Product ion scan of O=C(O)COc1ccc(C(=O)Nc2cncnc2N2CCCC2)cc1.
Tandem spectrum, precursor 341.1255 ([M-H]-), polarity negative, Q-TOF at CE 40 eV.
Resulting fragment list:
{93.035: 100 [C6H5O-] | 109.052: 2 [C4H5N4-] | 119.036: 5 [C5H3N4-] | 135.067: 12 [C6H7N4-] | 161.083: 3 [C8H9N4-] | 163.099: 100 [C8H11N4-] | 267.125: 3 [C15H15N4O-] | 283.121: 91 [C15H15N4O2-]}
